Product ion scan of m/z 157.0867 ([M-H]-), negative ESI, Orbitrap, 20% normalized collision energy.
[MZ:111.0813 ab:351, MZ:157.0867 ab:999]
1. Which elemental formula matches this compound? C8H14O3
2. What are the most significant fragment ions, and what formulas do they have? 111.0813 C7H11O-
3. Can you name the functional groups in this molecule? carboxylic acid, alcohol
4. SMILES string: O=C(O)C(O)C1CCCCC1
5. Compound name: 2-cyclohexyl-2-hydroxyacetic acid
